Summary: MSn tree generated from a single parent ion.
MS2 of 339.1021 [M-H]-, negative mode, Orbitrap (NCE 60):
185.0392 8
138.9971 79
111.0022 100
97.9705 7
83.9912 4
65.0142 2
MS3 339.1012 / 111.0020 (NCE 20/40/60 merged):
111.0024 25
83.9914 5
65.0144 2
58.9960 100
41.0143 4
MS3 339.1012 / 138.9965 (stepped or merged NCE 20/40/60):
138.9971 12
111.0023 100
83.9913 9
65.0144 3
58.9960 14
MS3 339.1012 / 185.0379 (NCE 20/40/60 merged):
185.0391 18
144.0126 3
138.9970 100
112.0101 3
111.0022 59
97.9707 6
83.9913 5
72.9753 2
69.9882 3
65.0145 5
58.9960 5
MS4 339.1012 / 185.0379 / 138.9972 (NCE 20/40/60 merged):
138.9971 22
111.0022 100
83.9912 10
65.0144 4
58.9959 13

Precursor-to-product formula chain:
C15H19N2O5S-, minus C11H16O5 gives C4H3N2S-
C15H19N2O5S-, minus C10H16O4 gives C5H3N2OS-
C15H19N2O5S-, minus C8H10O3 gives C7H9N2O2S-, minus C2H6O gives C5H3N2OS-
Which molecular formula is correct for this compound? C15H20N2O5S. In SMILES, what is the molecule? CCOC(=O)c1sc(NC(=O)C2CCCCC2C(=O)O)nc1C.
